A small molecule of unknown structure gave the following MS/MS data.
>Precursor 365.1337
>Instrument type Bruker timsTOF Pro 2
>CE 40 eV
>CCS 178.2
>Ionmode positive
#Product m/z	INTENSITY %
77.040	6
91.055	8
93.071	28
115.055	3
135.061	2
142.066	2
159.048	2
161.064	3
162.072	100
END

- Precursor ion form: [M+H]+
- Give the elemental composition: C18H21FN2O3S
- Annotation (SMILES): O=C(NCCc1c[nH]c2cc(F)ccc12)C1CC12CCS(=O)(=O)CC2
- State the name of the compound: N-[2-(6-fluoro-1H-indol-3-yl)ethyl]-6,6-dioxo-6lambda6-thiaspiro[2.5]octane-1-carboxamide
